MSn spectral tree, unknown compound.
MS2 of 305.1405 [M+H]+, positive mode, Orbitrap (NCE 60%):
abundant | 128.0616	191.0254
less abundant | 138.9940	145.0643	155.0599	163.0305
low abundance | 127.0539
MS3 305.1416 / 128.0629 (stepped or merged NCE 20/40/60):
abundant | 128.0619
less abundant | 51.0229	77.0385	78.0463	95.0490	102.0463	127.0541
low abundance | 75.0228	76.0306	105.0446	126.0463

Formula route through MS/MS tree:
C17H22ClN2O+, minus C7H14ClN2O gives C10H8+
- What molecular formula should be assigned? C17H21ClN2O
- Annotated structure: Clc1cccc(-c2ccc(CNCC3CCNCC3)o2)c1
- Record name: 1-[5-(3-chlorophenyl)furan-2-yl]-N-(piperidin-4-ylmethyl)methanamine
